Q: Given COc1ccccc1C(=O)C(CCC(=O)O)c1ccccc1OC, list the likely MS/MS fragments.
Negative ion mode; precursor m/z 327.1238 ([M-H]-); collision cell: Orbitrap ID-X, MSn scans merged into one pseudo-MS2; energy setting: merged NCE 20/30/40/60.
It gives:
MZ	RA [%]	label
59.0131	100	C2H3O2-
93.0343	11	C6H5O-
133.0288	34	C8H5O2-
169.0651	20
197.0595	41
223.0754	10	C15H11O2-
225.0541	23
240.0778	59	C15H12O3-
255.1011	42	C16H15O3-
327.1212	32	C19H19O5-
